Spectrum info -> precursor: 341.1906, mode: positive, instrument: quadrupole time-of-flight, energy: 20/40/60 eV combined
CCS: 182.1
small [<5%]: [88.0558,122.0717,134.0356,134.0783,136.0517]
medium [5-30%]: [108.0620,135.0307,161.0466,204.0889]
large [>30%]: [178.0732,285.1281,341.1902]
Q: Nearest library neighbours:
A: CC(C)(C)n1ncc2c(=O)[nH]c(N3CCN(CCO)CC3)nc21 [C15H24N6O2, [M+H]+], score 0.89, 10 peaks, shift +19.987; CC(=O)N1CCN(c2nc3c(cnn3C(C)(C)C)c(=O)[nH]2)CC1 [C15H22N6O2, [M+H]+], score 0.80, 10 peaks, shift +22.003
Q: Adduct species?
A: [M+H]+
Q: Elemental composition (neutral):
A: C15H22F2N6O
Q: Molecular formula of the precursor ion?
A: C15H23F2N6O+
Q: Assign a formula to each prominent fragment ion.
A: 285.1281 C11H15F2N6O+, 204.0889 C9H10N5O+, 178.0732 C7H8N5O+
Q: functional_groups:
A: tertiary amine, piperazine, pyrazole, pyrimidine
Q: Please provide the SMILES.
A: CC(C)(C)n1ncc2c(=O)[nH]c(N3CCN(CC(F)F)CC3)nc21
